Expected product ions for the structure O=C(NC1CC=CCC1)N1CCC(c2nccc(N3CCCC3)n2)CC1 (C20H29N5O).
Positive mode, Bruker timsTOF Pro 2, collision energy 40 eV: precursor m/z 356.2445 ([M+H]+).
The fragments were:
189.1264, 3; 216.1502, 26; 231.1613, 5; 233.1765, 15; 259.1559, 100
